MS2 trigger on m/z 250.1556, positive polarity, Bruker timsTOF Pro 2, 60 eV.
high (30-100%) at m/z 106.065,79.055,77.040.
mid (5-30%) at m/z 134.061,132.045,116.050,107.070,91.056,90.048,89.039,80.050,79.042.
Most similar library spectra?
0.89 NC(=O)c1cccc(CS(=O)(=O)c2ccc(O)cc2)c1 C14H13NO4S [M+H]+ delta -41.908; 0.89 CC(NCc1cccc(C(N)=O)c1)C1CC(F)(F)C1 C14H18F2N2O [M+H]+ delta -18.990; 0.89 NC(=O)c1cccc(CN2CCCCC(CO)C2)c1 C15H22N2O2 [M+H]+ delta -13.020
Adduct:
[M+H]+
Which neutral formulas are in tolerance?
C10H20FN3O3 (-2.2 ppm), C13H19N3O2 (+2.4 ppm), C8H20ClN7 (+5.8 ppm); 5 CHNOPSFCl formulas within 10 ppm
Proposed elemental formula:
C13H19N3O2
Canonical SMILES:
CC(C)NC(=O)N(C)Cc1cccc(C(N)=O)c1
